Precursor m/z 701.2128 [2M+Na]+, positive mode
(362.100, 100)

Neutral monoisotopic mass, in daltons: 339.1107. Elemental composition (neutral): C19H17NO5. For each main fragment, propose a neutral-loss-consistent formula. 362.100 C19H17NNaO5+. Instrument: Bruker timsTOF Pro 2. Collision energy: 60 eV. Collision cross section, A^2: 253.9.
